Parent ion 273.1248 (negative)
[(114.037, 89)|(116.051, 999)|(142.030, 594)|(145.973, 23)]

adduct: [M-H]-
candidate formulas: C15H18N2O3 (+1.2 ppm), C9H19N6O2P (+5.0 ppm), C15H21ClF2 (+7.6 ppm); 18 CHNOPSFCl formulas within 10 ppm
formula: C15H18N2O3
fragments: 142.030 C9H4NO-, 116.051 C8H6N-, 114.037 C8H4N-
rdbe: 8
name: 4-{2-[(2S,4R)-2-(hydroxymethyl)-4-methoxypyrrolidin-1-yl]-2-oxoethyl}benzonitrile
smiles: C(=O)(Cc1ccc(C#N)cc1)N1CC(OC)CC1CO
instrument: Bruker timsTOF Pro 2
collision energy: 40 eV
ccs: 177.4
